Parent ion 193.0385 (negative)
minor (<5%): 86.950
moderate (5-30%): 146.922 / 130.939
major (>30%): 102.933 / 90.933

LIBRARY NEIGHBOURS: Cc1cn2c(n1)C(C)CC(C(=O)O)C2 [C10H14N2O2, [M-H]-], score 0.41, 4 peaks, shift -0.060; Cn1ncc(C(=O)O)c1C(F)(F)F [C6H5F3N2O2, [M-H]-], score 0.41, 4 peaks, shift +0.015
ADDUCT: [M+Cl]-
FORMULA: C6H10N2O3
INSTRUMENT: Orbitrap ID-X, MSn scans merged into one pseudo-MS2
COLLISION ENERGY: NCE 15/20/40/60 merged
